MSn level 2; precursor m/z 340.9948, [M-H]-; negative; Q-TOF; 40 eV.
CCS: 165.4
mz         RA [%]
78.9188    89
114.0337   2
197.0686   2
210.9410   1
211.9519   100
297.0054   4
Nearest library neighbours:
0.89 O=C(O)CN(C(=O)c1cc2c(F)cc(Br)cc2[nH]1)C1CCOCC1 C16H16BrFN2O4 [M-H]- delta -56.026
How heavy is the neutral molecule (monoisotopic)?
342.0015
Formula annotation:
C13H12BrFN2O3
Precursor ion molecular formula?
C13H11BrFN2O3-
Structure, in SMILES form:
c1c(C(=O)NC(CC)C(=O)O)[nH]c2ccc(Br)c(F)c12
